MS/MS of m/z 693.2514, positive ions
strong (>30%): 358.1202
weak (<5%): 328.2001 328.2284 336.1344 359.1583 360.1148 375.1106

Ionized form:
[2M+Na]+
Write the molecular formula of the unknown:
C16H21N3O3S
Which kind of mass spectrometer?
Bruker timsTOF Pro 2
CE:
20 eV
CCS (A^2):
248.6
